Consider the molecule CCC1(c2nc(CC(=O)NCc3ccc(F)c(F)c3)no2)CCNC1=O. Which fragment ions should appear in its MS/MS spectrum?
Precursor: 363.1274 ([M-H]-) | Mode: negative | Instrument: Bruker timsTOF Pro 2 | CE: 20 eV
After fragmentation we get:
above 30% of base peak: 224.0647 [C10H8F2N3O-], 250.0440 [C11H6F2N3O2-], 363.1276 [C17H17F2N4O3-]
5-30%: 320.1220 [C16H16F2N3O2-]
below 5%: 97.0288, 193.0855, 345.1182 [C17H15F2N4O2-]
Ion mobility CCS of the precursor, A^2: 189.3
